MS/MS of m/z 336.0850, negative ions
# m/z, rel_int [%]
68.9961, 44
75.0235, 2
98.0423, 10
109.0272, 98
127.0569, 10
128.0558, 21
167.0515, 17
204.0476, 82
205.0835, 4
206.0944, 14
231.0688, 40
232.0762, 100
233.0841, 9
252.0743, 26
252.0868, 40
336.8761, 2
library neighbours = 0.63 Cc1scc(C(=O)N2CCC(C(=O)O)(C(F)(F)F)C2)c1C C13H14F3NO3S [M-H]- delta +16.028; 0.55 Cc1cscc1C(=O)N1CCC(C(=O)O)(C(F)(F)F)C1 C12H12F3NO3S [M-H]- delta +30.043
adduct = [M-H]-
formula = C17H14F3NO3
fragments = 233.0841 C16H11NO-, 232.0762 C16H10NO-, 231.0688 C16H9NO-, 109.0272 C4H4F3-, 68.9961 CF3-
groups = carboxylic acid, amide, benzene ring, pyrrolidine, trifluoromethyl
smiles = O=C(c1ccc2ccccc2c1)N1CCC(C(=O)O)(C(F)(F)F)C1
instrument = Bruker timsTOF Pro 2
collision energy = 40 eV
ccs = 186.2
